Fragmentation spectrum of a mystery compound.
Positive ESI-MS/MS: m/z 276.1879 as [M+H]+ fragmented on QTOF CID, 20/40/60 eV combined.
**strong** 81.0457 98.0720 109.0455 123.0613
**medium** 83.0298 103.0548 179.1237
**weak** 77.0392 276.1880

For [M+H]+ the neutral molecule weighs 276.1879 - 1.0073 = 275.1806.
7 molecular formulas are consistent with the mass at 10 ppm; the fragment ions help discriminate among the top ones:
C13H23F2N3O -1.1 ppm, 41%
C16H22FN3 +3.1 ppm, 100%
C8H21N9O2 -4.4 ppm, 41%
C6H20F3N9 +4.5 ppm, 53%
C13H26FN3S -9.2 ppm, 41%
The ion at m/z 179.1237 discriminates the candidates: C16H22FN3 gives C12H16F+, while C6H20F3N9 offers no subformula.
Selected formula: C16H22FN3 (error +3.1 ppm, RDBE 7).
Fragment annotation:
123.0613 C8H8F+, loss of C8H15N3
109.0455 C7H6F+, loss of C9H17N3; fluorobenzyl
103.0548 C8H7+, loss of C8H16FN3
98.0720 C4H8N3+, loss of C12H15F
81.0457 C4H5N2+, loss of C12H18FN
The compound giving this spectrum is [1-(4-fluorophenyl)-3,3-dimethylbutyl][(1H-imidazol-2-yl)methyl]amine, C16H22FN3, SMILES CC(C)(C)CC(NCc1ncc[nH]1)c1ccc(F)cc1.
